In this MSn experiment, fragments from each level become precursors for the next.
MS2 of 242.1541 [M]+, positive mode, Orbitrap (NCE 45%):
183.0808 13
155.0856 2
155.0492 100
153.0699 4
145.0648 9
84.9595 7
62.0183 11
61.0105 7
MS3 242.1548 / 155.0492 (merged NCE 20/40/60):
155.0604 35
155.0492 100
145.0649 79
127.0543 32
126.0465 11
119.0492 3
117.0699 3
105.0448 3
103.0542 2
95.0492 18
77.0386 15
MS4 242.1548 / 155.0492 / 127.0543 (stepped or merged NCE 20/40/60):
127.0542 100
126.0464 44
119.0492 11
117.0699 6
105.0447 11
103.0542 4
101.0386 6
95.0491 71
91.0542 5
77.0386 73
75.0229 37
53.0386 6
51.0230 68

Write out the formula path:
C16H20NO+, minus C5H13N gives C11H7O+, minus CO gives C10H7+
Formula: C16H20NO+
Smiles: C[N+](C)(C)CCC(=O)c1ccc2ccccc2c1
Name: beta-NETA
